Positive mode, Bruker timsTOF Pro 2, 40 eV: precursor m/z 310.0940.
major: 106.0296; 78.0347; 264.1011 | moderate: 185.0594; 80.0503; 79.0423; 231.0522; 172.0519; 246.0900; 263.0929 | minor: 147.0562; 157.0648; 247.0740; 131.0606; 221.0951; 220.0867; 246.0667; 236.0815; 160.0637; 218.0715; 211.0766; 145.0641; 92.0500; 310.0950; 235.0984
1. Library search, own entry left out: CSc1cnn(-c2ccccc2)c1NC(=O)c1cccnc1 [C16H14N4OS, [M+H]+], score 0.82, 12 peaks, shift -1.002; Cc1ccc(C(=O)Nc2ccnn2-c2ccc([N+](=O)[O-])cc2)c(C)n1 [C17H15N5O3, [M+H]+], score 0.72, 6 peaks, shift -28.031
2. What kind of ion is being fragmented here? [M+H]+
3. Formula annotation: C15H11N5O3
4. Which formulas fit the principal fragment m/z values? 264.1011 C15H12N4O+; 263.0929 C15H11N4O+; 231.0522 C10H7N4O3+; 172.0519 C9H6N3O+; 106.0296 C6H4NO+; 80.0503 C5H6N+; 79.0423 C5H5N+; 78.0347 C5H4N+
5. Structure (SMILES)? n1cccc(C(=O)Nc2ccnn2-c2ccc([N+](=O)[O-])cc2)c1
